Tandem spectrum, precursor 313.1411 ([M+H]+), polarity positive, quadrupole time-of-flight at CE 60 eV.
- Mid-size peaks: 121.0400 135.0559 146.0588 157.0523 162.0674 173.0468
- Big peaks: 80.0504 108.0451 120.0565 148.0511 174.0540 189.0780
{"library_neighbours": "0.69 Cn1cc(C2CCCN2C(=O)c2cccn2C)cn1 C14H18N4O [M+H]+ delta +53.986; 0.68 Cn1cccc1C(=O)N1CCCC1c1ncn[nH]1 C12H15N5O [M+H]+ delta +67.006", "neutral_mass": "312.1335", "formula": "C15H16N6O2", "rdbe": "11", "smiles": "Cn1cc(-c2nn(C)cc2C(=O)NCc2ccc(O)nc2)cn1"}
